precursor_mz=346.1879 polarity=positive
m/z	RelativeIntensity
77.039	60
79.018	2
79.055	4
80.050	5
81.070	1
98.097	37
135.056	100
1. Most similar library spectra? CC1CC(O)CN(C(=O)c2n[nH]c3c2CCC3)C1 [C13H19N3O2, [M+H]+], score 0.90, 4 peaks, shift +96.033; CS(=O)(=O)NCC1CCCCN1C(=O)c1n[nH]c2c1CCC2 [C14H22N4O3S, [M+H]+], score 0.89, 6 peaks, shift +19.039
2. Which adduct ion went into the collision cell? [M+H]+
3. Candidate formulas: C17H23N5O3 (+1.5 ppm), C12H24ClN9O (+4.0 ppm), C12H23F4N5O2 (+5.3 ppm); 37 CHNOPSFCl formulas within 10 ppm
4. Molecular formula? C17H23N5O3
5. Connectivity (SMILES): COCc1nc(C2CCCCCN2C(=O)c2cc(C3CC3)[nH]n2)no1
6. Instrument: Bruker timsTOF Pro 2
7. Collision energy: 60 eV
8. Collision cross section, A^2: 184.7
